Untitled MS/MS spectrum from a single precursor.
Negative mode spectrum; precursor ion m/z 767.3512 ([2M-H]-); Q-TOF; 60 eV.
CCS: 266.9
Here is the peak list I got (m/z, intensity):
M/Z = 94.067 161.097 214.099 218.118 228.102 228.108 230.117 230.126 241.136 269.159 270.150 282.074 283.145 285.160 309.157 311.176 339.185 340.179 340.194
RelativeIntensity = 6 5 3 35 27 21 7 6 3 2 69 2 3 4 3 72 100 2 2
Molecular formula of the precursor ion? C40H47N8O8-. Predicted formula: C20H24N4O4. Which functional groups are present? carboxylic acid, amide, benzene ring, piperidine. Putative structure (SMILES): O=C(O)c1cn(C2CCCN(C(=O)c3ccc(C4CCOCC4)cc3)C2)nn1.
